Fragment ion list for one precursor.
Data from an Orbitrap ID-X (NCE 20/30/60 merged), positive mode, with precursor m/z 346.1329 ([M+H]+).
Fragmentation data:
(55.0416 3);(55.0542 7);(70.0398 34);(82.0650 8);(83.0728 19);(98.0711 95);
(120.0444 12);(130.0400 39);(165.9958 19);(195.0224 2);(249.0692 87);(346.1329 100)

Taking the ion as [M+H]+, the neutral mass is 346.1329 - 1.0073 = 345.1256 Da.
How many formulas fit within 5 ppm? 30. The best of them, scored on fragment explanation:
C14H21FN3O4P +0.7 ppm, 100%
C16H19N5O2S -0.9 ppm, 100%
C11H20ClN9S +1.5 ppm, 94%
C13H17F2N5O4 +2.2 ppm, 94%
C13H20FN5O3S -4.2 ppm, 100%
Tie-break: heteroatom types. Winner C16H19N5O2S (-0.9 ppm, RDBE 10); runner-up C14H21FN3O4P needs more element kinds.
Fragment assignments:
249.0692 C12H13N2O2S+, loss of C4H7N3
130.0400 C7H4N3+, loss of C9H16N2O2S
98.0711 C4H8N3+, loss of C12H12N2O2S
83.0728 C5H9N+, loss of C11H11N4O2S
70.0398 C2H4N3+, loss of C14H16N2O2S
So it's CCn1cnnc1C1CCCCN1S(=O)(=O)c1cccc(C#N)c1, which fits C16H19N5O2S.
Stereochemistry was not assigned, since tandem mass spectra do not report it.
